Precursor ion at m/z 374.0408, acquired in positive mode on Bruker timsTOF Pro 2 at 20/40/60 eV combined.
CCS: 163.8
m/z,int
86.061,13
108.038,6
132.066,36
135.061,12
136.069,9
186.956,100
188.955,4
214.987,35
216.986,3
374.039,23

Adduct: [M+H]+
Formula: C15H17BrFNO4
Groups: carboxylic acid; amide; benzene ring; morpholine; aryl fluoride; aryl bromide
Smiles: Brc1cc(CC(C)C(=O)N2CCOC(C(=O)O)C2)ccc1F
